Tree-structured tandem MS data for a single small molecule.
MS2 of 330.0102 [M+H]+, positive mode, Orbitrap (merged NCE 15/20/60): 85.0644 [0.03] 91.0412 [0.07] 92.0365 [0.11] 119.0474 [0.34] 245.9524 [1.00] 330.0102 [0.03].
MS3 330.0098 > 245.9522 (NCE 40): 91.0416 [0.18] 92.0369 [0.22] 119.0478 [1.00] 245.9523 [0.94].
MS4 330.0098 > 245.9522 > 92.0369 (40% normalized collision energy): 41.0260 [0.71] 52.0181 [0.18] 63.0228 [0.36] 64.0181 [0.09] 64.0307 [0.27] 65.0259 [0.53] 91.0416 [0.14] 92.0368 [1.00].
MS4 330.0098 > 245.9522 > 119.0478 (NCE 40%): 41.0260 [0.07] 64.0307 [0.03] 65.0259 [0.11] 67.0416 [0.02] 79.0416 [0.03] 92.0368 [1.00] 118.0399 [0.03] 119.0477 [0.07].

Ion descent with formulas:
C11H13IN3O+ -(C5H8O)-> C6H5IN3+ -(I)-> C6H5N3+
Provide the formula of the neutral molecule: C11H12IN3O. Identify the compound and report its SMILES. Ic1nn(C2CCCCO2)c2cccnc12.
